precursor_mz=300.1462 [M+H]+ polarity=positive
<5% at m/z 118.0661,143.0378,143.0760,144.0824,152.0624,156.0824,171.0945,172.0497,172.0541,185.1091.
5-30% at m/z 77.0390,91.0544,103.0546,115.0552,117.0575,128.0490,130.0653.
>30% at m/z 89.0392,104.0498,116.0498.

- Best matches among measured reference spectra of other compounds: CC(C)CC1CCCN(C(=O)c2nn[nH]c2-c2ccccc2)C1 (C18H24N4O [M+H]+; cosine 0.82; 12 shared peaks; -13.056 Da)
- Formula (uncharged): C15H17N5O2
- Main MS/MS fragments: 77.0390 C6H5+
- Assigned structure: CN1CCCN(C(=O)c2nn[nH]c2-c2ccccc2)CC1=O
- Instrument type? Bruker timsTOF Pro 2
- CE: 60 eV
- Collision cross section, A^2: 168.4
